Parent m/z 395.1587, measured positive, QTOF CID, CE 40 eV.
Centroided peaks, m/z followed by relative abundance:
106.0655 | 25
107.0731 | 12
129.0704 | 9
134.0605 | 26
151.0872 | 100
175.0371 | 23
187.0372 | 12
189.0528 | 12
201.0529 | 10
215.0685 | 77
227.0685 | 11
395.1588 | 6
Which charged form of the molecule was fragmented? [M+H]+. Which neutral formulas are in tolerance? C20H21F3N2O3 (+2.5 ppm), C13H27FO12 (+7.0 ppm), C10H25ClF2N8O2S (+9.3 ppm); 138 CHNOPSFCl formulas within 10 ppm. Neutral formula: C20H21F3N2O3. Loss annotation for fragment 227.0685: C8H12N2O2. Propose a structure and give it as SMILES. Cc1ccncc1CC(=O)NC1(c2cccc(OC(F)(F)F)c2)CCOCC1. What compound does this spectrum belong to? 2-(4-methylpyridin-3-yl)-N-{4-[3-(trifluoromethoxy)phenyl]oxan-4-yl}acetamide.
